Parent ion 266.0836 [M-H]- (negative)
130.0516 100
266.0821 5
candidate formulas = C13H14FNO4 (+0.7 ppm), C10H19Cl2N3O (+1.3 ppm), C16H13NO3 (+5.0 ppm); 22 CHNOPSFCl formulas within 10 ppm
formula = C13H14FNO4
precursor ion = C13H13FNO4-
smiles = O=C(O)C1CN(C(=O)Cc2cccc(F)c2)CCO1
name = 4-[2-(3-fluorophenyl)acetyl]morpholine-2-carboxylic acid
instrument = Bruker timsTOF Pro 2
collision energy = 20 eV
ccs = 160.7
